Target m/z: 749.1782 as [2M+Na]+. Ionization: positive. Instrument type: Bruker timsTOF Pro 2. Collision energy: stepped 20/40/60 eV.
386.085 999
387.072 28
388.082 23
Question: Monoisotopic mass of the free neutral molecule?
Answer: 363.0943
Question: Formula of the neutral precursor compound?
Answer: C16H12F3N5O2
